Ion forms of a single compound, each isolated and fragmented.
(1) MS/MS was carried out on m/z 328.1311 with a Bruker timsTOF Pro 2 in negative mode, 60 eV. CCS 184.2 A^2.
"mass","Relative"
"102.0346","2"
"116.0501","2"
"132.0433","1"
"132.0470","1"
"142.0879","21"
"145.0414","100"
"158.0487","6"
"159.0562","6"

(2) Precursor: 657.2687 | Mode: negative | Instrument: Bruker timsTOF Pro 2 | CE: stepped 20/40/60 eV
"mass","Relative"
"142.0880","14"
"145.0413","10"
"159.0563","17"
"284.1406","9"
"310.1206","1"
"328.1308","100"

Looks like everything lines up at 329.1384 from 328.1311 as [M-H]-, 329.1380 from 657.2687 as [2M-H]- neutral.
formula: C17H19N3O4
fragments: from the [M-H]- precursor, 159.0562 C9H7N2O-; 158.0487 C9H6N2O-; 145.0414 C8H5N2O-; 142.0879 C7H12NO2-
smiles: O=C(Cn1cnc2ccccc2c1=O)NC1(C(=O)O)CCCCC1
